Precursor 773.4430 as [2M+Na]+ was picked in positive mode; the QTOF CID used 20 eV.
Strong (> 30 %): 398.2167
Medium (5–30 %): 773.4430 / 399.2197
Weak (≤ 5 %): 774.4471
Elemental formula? C19H29N5O3. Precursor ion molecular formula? C38H58N10NaO6+.
